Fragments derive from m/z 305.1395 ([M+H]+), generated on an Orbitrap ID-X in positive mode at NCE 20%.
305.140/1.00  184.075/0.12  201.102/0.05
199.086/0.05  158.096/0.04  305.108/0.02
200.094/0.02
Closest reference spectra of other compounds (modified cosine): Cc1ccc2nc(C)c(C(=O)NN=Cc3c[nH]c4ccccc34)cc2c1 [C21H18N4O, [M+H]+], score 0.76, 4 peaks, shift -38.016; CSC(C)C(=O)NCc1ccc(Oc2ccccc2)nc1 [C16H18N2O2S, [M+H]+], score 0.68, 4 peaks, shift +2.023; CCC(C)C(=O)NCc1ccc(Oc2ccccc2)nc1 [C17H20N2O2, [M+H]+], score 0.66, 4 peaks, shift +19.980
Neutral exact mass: 304.1324
Possible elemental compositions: C18H16N4O (-0.6 ppm), C18H24S2 (+0.9 ppm), C17H20O5 (+3.8 ppm); 19 CHNOPSFCl formulas within 5 ppm
Empirical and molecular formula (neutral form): C18H16N4O
For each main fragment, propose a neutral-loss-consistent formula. 201.102 C12H13N2O+; 199.086 C12H11N2O+; 184.075 C12H10NO+
SMILES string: Cc1ccc2nc(C)c(C(=O)NN=Cc3cccnc3)cc2c1
